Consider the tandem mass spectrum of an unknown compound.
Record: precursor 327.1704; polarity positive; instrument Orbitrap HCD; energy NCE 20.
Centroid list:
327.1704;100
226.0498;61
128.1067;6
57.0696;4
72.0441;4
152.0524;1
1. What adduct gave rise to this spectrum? [M+H]+
2. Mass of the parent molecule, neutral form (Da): 326.1630
3. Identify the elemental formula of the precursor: C19H23N2O3+
4. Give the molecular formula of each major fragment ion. 226.0498 C13H8NO3+; 128.1067 C7H14NO+; 57.0696 C4H9+
5. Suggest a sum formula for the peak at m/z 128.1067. C7H14NO+
6. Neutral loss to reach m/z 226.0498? C6H15N
7. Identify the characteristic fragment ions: 57.0696 = butyl cation
8. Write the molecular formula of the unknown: C19H22N2O3
9. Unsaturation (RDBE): 10
10. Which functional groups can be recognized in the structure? amide; benzene ring
11. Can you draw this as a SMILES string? c1ccc2c(c1)oc(=O)c1cc(C(=O)N(CC)CCCC)n(C)c12
12. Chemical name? N-BUTYL-N-ETHYL-1-METHYL-4-OXO-1H,4H-CHROMENO[4,3-B]PYRROLE-2-CARBOXAMIDE
